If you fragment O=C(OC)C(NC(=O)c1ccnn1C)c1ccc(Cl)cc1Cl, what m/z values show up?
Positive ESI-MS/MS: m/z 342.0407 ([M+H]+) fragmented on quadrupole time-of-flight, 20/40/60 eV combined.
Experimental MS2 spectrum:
> 30 % at m/z 109.0401, 199.9669, 282.0197, 342.0412.
5–30 % at m/z 81.0449, 83.0607, 135.9952, 144.9613, 171.9719, 172.9612, 188.9870, 232.0272, 246.0428, 247.0501.
